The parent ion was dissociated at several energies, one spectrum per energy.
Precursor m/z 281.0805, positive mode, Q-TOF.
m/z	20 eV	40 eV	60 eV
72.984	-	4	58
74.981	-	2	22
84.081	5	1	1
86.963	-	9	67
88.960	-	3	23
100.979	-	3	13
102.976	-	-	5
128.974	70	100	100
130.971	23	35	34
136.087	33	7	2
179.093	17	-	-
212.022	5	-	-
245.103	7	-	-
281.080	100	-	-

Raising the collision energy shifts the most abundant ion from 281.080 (C12H14ClN4O2+) to 128.974 (C5H2ClO2+).
ADDUCT: [M+H]+
FORMULA: C12H13ClN4O2
SMILES: c1coc(Cl)c1C(=O)N1CCCCC1c1nc[nH]n1
